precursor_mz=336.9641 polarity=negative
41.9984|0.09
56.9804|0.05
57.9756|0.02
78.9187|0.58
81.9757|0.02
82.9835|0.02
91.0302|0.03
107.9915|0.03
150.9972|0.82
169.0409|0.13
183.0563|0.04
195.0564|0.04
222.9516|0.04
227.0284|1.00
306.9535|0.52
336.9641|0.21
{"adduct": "[M-H]-", "neutral_mass": "337.9725", "formula": "C13H11BrN2O2S", "rdbe": "9", "groups": "amide, benzene ring, thiazole, aryl bromide", "smiles": "O=C(Nc1nc2c(s1)COCC2)c1ccccc1Br", "instrument": "Orbitrap ID-X, MSn scans merged into one pseudo-MS2", "collision_energy": "stepped or merged NCE 20/30/40/60"}
